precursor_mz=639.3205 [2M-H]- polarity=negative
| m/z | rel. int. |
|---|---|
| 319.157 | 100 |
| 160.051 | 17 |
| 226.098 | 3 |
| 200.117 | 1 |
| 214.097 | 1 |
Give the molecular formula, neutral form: C19H20N4O. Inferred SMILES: O=c1[nH]c(NCC2CCN(c3ccccc3)C2)nc2ccccc12. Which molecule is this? 2-{[(1-phenylpyrrolidin-3-yl)methyl]amino}-3,4-dihydroquinazolin-4-one. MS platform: Bruker timsTOF Pro 2. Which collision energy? 60 eV. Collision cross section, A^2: 259.6.
